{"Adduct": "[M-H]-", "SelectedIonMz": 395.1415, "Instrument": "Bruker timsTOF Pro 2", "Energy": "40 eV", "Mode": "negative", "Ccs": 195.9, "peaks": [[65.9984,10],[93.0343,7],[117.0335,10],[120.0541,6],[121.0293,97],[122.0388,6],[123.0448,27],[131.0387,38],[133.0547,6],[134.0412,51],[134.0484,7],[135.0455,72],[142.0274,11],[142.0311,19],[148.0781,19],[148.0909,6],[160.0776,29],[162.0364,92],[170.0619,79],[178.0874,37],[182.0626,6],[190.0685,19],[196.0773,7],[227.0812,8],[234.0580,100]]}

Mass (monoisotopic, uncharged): 396.1485
Peak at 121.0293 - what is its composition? C7H5O2-
From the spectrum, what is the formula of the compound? C22H21FN2O4
Structure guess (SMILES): c1(CCC(=O)N2CCOC(c3cccc(O)c3)C2)ncc(-c2ccccc2F)o1
